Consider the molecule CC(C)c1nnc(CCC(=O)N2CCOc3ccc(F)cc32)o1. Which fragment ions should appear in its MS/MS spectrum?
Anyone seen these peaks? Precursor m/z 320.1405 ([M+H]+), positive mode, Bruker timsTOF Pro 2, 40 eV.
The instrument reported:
strong (>30%): 100.0401 [C4H6NO2+] 167.0823
medium (5-30%): 72.0455 [C3H6NO+] 82.0296 97.0406 97.0767 [C5H9N2+] 113.0716 [C5H9N2O+] 125.0355 139.0874
weak (<5%): 152.0514 [C8H7FNO+] 154.0670 [C8H9FNO+] 191.0624 208.0768 [C11H11FNO2+] 236.0731
